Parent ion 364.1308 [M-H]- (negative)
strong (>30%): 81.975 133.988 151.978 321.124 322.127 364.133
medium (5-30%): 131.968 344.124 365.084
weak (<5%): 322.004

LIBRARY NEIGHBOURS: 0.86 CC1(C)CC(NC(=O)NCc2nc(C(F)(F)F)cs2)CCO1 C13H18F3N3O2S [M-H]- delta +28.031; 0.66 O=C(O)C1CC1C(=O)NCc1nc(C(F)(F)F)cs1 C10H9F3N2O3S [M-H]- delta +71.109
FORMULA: C15H22F3N3O2S
PRECURSOR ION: C15H21F3N3O2S-
NAME: 1-{[2-(propan-2-yl)oxan-3-yl]methyl}-3-{[4-(trifluoromethyl)-1,3-thiazol-2-yl]methyl}urea
SMILES: CC(C)C1OCCCC1CNC(=O)NCc1nc(C(F)(F)F)cs1
INSTRUMENT: Bruker timsTOF Pro 2
COLLISION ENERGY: 20/40/60 eV combined
CCS: 189.8
